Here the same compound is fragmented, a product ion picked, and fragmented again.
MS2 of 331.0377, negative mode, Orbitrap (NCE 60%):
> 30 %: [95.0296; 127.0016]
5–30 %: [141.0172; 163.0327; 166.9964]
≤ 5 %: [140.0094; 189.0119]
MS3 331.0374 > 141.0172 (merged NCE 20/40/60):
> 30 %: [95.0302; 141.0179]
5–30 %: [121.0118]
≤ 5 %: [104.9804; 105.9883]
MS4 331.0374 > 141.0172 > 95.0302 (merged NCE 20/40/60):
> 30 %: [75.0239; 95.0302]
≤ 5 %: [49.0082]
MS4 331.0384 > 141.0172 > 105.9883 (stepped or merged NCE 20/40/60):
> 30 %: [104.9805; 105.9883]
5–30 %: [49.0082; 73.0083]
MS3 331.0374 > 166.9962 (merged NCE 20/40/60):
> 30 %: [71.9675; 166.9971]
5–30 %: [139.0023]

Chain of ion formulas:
C16H12FN2OS2- -(C9H6N2OS)-> C7H6FS- -(CH2S)-> C6H4F-
C16H12FN2OS2- -(C9H6N2OS)-> C7H6FS- -(CH4F)-> C6H2S-
- Which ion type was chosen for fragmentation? [M-H]-
- Best-fit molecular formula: C16H13FN2OS2
- In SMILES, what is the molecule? Cc1nc2cc(NC(=O)CSc3ccc(F)cc3)ccc2s1
